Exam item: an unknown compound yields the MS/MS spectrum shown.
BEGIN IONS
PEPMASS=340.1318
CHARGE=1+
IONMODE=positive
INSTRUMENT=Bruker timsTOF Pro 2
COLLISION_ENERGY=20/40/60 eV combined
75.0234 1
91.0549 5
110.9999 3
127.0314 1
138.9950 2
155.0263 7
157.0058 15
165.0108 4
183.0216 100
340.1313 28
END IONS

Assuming [M+H]+, subtracting the adduct gives 340.1318 - 1.0073 = 339.1245 Da for the neutral.
A 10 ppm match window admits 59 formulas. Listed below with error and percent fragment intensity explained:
C17H22ClNO4 +2.3 ppm, 100%
C16H22NO5P +2.8 ppm, 100%
C11H17N9O2S +5.7 ppm, 97%
Spectrum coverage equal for C17H22ClNO4 and C16H22NO5P. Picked C17H22ClNO4, +2.3 ppm, RDBE 7.
Formulas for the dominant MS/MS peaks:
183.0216 C9H8ClO2+, loss of C8H15NO2
165.0108 C9H6ClO+, loss of C8H17NO3
157.0058 C7H6ClO2+, loss of C10H17NO2
155.0263 C8H8ClO+, loss of C9H15NO3
91.0549 C7H7+, loss of C10H16ClNO4; benzyl/tropylium
Substructure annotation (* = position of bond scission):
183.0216 *Cc1cc(Cl)c2c(c1)OCCO2
All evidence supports C17H22ClNO4 with the connectivity O=C(O)CC1CCCN(Cc2cc(Cl)c3c(c2)OCCO3)CC1.
